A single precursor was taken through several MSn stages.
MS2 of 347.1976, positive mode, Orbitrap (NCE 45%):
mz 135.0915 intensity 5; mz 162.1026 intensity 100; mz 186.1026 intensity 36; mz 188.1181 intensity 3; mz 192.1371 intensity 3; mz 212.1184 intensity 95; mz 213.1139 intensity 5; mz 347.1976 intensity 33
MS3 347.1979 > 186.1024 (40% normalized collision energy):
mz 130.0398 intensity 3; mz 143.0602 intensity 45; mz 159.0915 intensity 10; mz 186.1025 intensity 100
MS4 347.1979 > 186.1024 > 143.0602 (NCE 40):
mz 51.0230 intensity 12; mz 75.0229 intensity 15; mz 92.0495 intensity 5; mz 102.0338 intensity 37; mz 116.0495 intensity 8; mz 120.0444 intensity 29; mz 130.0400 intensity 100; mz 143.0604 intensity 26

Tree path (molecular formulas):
C20H23N6+ -(C9H11N3)-> C11H12N3+ -(C2H5N)-> C9H7N2+
adduct: [M+H]+
formula: C20H22N6
smiles: Cc1nc2ccccc2nc1N1CCN(c2ncnc3c2CCC3)CC1
